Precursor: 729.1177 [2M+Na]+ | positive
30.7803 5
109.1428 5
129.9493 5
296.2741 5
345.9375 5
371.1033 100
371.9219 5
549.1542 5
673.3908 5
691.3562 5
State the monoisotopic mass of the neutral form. 353.0657. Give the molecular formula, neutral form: C12H14F3N3O4S. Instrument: Bruker timsTOF Pro 2. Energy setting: 20 eV. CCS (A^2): 234.8.
